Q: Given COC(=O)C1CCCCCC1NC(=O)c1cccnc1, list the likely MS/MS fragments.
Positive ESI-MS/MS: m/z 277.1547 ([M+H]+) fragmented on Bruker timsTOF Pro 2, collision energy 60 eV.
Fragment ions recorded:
78.034|1.00
80.050|0.62
95.086|0.10
105.045|0.17
106.029|0.17
108.045|0.07
123.056|0.20
149.035|0.09
Ion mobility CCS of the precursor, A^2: 172.7
